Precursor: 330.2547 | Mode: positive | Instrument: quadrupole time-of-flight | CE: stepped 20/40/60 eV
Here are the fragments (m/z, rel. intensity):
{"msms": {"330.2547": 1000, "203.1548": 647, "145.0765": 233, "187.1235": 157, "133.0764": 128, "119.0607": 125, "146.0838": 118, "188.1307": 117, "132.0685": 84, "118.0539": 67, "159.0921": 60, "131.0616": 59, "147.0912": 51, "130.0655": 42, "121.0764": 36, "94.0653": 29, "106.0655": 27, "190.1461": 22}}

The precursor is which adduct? [M+H]+
Provide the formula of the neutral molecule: C20H31N3O
Suggested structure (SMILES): O=C(CNc1ccccc1N1CCCCCC1)NC1CCCCC1
